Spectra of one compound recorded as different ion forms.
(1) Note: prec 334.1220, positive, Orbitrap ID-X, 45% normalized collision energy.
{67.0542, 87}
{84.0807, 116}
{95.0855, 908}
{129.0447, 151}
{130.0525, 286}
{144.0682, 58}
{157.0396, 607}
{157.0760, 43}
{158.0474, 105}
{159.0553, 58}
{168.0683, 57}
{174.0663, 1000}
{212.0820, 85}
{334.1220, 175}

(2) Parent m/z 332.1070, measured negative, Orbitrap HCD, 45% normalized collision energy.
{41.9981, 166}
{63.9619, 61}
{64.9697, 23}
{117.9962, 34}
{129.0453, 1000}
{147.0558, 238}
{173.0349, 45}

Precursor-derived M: 333.1147 from 334.1220 as [M+H]+, 333.1143 from 332.1070 as [M-H]-.
Assigned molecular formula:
C16H19N3O3S
What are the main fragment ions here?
from the [M+H]+ precursor, 174.0663 C9H8N3O+; 157.0396 C9H5N2O+; 130.0525 C8H6N2+; 129.0447 C8H5N2+; 95.0855 C7H11+
What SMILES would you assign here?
C1CC(NC(=O)c2ccnc3ccncc23)CC(C)(C)S1(=O)=O
